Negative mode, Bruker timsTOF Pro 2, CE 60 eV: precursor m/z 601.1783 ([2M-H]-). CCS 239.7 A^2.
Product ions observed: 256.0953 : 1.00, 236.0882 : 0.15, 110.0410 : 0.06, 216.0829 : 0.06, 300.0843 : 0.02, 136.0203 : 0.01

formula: C14H14F3NO3
precursor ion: C28H27F6N2O6-
groups: carboxylic acid; amide; benzene ring; aryl fluoride
smiles: O=C(O)c1cc(NC(=O)C2CCC(F)(F)CC2)ccc1F
name: 5-(4,4-difluorocyclohexaneamido)-2-fluorobenzoic acid
